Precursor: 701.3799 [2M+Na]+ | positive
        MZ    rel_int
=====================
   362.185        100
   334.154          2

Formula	C20H25N3O2
Fragments	362.185 C20H25N3NaO2+
Rdbe	10
Groups	amide; benzene ring; pyrrolidine
Smiles	CC(C)c1nnc(C23CCC2CCN3C(=O)CCc2ccccc2)o1
Name	rac-3-phenyl-1-[(1R,5R)-1-[5-(propan-2-yl)-1,3,4-oxadiazol-2-yl]-2-azabicyclo[3.2.0]heptan-2-yl]propan-1-one
Instrument	Bruker timsTOF Pro 2
Collision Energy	stepped 20/40/60 eV
Ccs	262.1
